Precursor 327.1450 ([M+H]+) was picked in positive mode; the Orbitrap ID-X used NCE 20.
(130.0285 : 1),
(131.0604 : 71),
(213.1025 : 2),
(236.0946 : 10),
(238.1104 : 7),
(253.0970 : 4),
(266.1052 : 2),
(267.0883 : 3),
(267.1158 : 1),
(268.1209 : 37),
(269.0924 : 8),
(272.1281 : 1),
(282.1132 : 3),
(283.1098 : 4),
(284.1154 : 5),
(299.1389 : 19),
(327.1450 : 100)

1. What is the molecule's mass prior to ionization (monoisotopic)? 326.1379
2. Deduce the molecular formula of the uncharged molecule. C17H18N4O3
3. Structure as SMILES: COc1cc(-c2nnn(-c3ccccc3)c2N)cc(OC)c1OC
